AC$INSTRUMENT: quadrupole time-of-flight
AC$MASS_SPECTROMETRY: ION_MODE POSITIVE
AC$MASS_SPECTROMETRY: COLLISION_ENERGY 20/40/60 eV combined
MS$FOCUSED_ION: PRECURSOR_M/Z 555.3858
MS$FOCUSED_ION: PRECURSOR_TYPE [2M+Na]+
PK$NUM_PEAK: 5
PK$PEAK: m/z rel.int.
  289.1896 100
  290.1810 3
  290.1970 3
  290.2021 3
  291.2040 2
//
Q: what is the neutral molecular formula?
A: C15H26N2O2
